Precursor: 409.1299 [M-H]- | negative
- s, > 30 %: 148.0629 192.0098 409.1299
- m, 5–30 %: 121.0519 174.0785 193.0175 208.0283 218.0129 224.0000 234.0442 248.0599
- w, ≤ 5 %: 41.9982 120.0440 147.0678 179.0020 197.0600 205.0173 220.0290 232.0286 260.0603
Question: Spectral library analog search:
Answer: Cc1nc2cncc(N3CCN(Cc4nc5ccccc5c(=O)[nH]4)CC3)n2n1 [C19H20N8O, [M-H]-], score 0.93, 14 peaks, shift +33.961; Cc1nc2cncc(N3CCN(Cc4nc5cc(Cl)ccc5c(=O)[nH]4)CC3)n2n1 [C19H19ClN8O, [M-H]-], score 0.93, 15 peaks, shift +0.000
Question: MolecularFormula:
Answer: C19H19ClN8O
Question: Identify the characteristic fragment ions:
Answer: 41.9982 = cyanate
Question: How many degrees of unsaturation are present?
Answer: 14
Question: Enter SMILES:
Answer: Cc1nc2cncc(N3CCN(Cc4nc5ccc(Cl)cc5c(=O)[nH]4)CC3)n2n1
Question: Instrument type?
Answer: Orbitrap ID-X
Question: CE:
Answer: NCE 20/45/60 merged
